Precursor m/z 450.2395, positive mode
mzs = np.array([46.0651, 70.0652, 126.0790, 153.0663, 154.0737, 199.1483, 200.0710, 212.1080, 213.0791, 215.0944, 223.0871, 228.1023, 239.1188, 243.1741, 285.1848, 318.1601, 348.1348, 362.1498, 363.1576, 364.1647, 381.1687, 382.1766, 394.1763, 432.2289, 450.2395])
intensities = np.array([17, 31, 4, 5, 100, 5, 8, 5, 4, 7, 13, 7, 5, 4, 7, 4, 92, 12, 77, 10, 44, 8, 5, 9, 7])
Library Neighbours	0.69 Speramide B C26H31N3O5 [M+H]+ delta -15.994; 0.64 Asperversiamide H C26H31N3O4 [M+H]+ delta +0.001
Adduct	[M+H]+
Formula	C26H31N3O4
Precursor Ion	C26H32N3O4+
Smiles	C=CC(C)(C)C12Nc3c(ccc4c3OC(C)(C)C=C4)C1(O)CC1C(=O)N3CCCC3C(=O)N12
Instrument	Orbitrap ID-X
Collision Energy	merged NCE 20/30/60
